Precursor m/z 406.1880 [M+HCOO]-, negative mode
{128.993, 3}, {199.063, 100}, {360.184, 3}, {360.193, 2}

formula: C21H23N5O
precursor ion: C22H24N5O3-
name: 1-{[(3,4-diethylphenyl)amino]methyl}-4-methyl-4H,5H-[1,2,4]triazolo[4,3-a]quinazolin-5-one
smiles: CCc1ccc(NCc2nnc3n(C)c(=O)c4ccccc4n23)cc1CC
instrument: Bruker timsTOF Pro 2
collision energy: 20 eV
ccs: 273.8
